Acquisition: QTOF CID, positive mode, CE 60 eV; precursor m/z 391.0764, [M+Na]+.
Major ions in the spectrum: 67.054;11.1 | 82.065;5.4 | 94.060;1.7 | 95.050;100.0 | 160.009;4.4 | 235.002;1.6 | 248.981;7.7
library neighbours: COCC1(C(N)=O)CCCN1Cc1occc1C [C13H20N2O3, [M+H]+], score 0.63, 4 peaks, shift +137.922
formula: C16H20N2O4S2
fragments: 95.050 C6H7O+; 82.065 C5H8N+; 67.054 C5H7+
groups: amide; sulfonamide; piperidine; furan; thiophene
smiles: CC(NC(=O)c1sccc1S(=O)(=O)N1CCCCC1)c1ccco1
